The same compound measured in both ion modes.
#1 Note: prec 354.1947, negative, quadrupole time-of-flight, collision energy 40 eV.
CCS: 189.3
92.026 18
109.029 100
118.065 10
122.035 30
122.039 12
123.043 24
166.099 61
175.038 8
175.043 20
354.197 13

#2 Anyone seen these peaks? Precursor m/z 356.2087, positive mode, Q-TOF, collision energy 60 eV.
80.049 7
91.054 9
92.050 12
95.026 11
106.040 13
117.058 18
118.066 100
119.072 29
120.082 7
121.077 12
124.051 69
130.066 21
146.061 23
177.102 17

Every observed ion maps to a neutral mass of 355.2020 from 354.1947 as [M-H]-; 355.2014 from 356.2087 as [M+H]+.
Formula	C19H25N5O2
Fragments	from the [M-H]- precursor, 166.099 C8H12N3O-, 122.035 C5H4N3O-, 92.026 C4H2N3-
Smiles	CC(C)COc1cncc(NCC2CC(=O)N(C)C2c2cccnc2)n1
